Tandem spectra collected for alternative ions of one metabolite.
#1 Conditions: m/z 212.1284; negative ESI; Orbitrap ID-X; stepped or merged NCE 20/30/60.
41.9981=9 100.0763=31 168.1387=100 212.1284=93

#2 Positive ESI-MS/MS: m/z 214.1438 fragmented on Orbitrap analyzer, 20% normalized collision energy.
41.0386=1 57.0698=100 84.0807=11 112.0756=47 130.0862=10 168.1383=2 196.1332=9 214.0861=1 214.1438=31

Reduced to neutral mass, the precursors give 213.1357 from 212.1284 as [M-H]-, 213.1365 from 214.1438 as [M+H]+.
{"formula": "C11H19NO3", "fragments": "from the [M-H]- precursor, 168.1387 C10H18NO-, 100.0763 C5H10NO-, 41.9981 CNO-", "smiles": "C1(C(=O)O)CCCN(C(=O)C(C)(C)C)C1", "name": "1-(2,2-dimethylpropanoyl)piperidine-3-carboxylic acid"}
